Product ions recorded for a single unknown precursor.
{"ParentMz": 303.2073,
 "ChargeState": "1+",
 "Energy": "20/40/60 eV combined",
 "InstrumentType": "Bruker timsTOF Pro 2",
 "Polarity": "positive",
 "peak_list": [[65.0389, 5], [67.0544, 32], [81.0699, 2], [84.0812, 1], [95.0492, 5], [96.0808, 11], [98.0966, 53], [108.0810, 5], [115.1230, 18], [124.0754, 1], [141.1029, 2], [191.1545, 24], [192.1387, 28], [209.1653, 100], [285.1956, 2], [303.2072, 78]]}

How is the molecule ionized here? [M+H]+
State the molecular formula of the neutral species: C18H26N2O2
SMILES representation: O=C(NCC1CCCN(C(=O)C2CC=CC2)C1)C1CC=CC1
Record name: N-{[(3S)-1-(cyclopent-3-ene-1-carbonyl)piperidin-3-yl]methyl}cyclopent-3-ene-1-carboxamide
